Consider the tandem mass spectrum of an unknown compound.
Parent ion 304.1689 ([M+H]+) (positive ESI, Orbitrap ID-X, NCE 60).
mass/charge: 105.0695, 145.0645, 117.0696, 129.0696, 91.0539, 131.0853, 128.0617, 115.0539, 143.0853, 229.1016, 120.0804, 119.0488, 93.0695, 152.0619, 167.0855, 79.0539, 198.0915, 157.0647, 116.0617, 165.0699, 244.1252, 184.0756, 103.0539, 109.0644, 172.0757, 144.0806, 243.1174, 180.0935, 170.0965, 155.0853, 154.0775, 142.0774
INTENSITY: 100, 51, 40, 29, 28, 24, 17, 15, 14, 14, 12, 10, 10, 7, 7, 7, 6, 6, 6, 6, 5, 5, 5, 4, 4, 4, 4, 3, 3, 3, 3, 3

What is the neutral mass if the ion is [M+H]+? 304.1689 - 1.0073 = 303.1616 Da.
Exam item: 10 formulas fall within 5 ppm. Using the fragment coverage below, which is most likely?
C11H19F2N7O -1.0 ppm, 73%
C21H21NO -2.3 ppm, 100%
C14H18FN7 +2.8 ppm, 81%
C13H23ClFN5 -3.2 ppm, 62%
Only C21H21NO explains m/z 145.0645, assigning it to C10H9O+; C14H18FN7 does not.
Fragment-based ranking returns C21H21NO; error = -2.3 ppm, RDBE = 12.
What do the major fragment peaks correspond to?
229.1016 C18H13+, loss of C3H9NO
145.0645 C10H9O+, loss of C11H13N
143.0853 C11H11+, loss of C10H11NO
131.0853 C10H11+, loss of C11H11NO
129.0696 C10H9+, loss of C11H13NO
128.0617 C10H8+, loss of C11H14NO
117.0696 C9H9+, loss of C12H13NO
115.0539 C9H7+, loss of C12H15NO
91.0539 C7H7+, loss of C14H15NO; benzyl/tropylium
Output: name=Ubiquitin Isopeptidase Inhibitor II, F6; formula=C21H21NO; smiles=C(=C1CNCC(=Cc2ccc(C)cc2)C1=O)c1ccc(C)cc1
Likely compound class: Organoheterocyclic compounds > Piperidines > Piperidinones
